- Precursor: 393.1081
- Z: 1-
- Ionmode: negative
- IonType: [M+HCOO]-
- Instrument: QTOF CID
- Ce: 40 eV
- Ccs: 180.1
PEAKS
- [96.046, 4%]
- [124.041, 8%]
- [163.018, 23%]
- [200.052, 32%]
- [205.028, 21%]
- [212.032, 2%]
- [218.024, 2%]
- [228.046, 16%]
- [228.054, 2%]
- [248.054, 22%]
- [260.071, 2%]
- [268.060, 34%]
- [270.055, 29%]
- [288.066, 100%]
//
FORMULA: C15H16F4N2O3
NAME: 2-{1-[3-fluoro-5-(trifluoromethyl)benzoyl]-3-hydroxypiperidin-3-yl}acetamide
SMILES: NC(=O)CC1(O)CCCN(C(=O)c2cc(F)cc(C(F)(F)F)c2)C1
